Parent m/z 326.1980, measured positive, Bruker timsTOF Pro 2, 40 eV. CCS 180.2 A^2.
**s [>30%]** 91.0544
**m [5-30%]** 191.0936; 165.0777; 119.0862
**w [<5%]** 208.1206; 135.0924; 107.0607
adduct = [M+H]+
formula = C18H23N5O
smiles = CCC(c1ccccc1)N1CCN(c2ccc(C(N)=O)nn2)CC1
